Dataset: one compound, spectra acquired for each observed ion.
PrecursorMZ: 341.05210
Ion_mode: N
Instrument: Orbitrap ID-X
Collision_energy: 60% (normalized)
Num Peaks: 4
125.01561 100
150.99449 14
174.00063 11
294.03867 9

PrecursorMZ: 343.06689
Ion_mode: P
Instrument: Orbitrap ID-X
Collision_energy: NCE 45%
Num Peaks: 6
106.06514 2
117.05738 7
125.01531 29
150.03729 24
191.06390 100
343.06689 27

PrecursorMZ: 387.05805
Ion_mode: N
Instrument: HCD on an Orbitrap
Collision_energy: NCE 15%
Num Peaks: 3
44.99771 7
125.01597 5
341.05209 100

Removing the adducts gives 342.0594 from 341.05210 as [M-H]-, 342.0596 from 343.06689 as [M+H]+, 342.0598 from 387.05805 as [M+HCOO]-.
- Assigned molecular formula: C18H15ClN2OS
- Give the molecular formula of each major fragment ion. from the [M+HCOO]- precursor, 341.05209 C18H14ClN2OS-, 125.01597 C7H6Cl-
- 2D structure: O=C(Cc1ccc(Cl)cc1)Nc1cccc(-c2csc(C)n2)c1
- State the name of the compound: 2-(4-chlorophenyl)-N-[3-(2-methyl-1,3-thiazol-4-yl)phenyl]acetamide
